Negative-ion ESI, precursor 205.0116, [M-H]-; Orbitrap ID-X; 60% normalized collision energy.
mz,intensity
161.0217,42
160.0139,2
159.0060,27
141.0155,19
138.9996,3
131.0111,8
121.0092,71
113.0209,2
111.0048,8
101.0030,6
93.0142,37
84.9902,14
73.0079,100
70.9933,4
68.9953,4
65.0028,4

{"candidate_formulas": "C5H10Cl2F2N2 (-0.2 ppm), C6H2N6O3 (+0.2 ppm), C14H6S (-0.7 ppm), C8H5F3O3 (-1.0 ppm), C6H10N2O2S2 (+2.5 ppm); 6 CHNOPSFCl formulas within 5 ppm", "formula": "C8H5F3O3", "precursor_ion": "C8H4F3O3-", "fragments": "161.0217 C7H4F3O-; 159.0060 C7H2F3O-; 141.0155 C7H3F2O-; 121.0092 C7H2FO-; 73.0079 C6H-", "smiles": "c1c(C(=O)O)cc(O)cc1C(F)(F)F"}
